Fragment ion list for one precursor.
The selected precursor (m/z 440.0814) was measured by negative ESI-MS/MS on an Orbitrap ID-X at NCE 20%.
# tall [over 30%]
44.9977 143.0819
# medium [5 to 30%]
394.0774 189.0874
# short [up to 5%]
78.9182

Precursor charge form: [M+HCOO]-. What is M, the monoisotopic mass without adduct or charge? 395.0845. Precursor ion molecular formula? C18H23BrN3O5-. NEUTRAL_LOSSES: CH2O2 (formic acid from the adduct) to 394.0774. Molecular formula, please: C17H22BrN3O3. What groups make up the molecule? amide; alcohol; urea; benzene ring; pyrrolidine; aryl bromide. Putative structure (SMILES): NC(=O)CC1CN(C(=O)NCC2(c3cccc(Br)c3)CC2)CC1O.
